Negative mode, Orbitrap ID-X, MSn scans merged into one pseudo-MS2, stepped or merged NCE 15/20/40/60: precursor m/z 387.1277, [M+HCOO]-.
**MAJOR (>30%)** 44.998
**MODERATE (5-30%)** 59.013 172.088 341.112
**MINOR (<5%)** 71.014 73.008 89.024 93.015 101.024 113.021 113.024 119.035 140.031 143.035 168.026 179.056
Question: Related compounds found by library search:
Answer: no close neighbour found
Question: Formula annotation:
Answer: C18H16F2N4O
Question: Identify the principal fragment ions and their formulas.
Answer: 172.088 C10H10N3-, 140.031 C7H4F2N-
Question: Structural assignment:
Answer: n1(-c2ccccc2)nc(NC(=O)NCc2ccc(F)c(F)c2)cc1C
